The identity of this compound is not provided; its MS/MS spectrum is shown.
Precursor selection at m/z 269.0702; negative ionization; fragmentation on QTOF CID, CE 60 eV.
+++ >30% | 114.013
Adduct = [M-H]-
Formula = C12H15ClN2O3
Smiles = Cn1cc(Cl)cc1C(=O)NC(C)(C(=O)O)C1CC1
